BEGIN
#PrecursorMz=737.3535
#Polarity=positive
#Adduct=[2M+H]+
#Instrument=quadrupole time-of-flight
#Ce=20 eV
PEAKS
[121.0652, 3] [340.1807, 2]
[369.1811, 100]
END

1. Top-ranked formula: C21H24N2O4
2. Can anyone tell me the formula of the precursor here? C42H49N4O8+
3. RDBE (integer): 11
4. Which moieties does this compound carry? amide, lactam, alcohol, methoxy, benzene ring
5. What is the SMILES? COc1ccccc1CN(CCO)C(=O)c1ccc2c(c1)NC(=O)C2(C)C
6. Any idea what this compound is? N-(2-hydroxyethyl)-N-[(2-methoxyphenyl)methyl]-3,3-dimethyl-2-oxo-2,3-dihydro-1H-indole-6-carboxamide
